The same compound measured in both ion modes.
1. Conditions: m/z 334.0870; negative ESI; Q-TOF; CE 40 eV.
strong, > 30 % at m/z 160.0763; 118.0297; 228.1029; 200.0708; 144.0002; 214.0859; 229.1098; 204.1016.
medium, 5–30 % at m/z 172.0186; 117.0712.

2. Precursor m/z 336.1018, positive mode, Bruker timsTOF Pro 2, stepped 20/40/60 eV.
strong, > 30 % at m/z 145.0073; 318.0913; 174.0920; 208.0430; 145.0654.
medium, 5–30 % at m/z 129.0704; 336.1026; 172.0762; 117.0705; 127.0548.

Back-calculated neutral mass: 335.0943 from 334.0870 as [M-H]-; 335.0945 from 336.1018 as [M+H]+.
Question: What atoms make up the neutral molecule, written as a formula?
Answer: C15H17N3O4S
Question: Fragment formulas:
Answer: from the [M-H]- precursor, 172.0186 C5H6N3O2S-, 160.0763 C10H10NO-, 144.0002 C4H4N2O2S-, 117.0712 C9H9-
Question: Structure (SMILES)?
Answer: O=S(=O)(c1cn[nH]c1C)N1CC(C(=O)O)C(c2ccccc2)C1
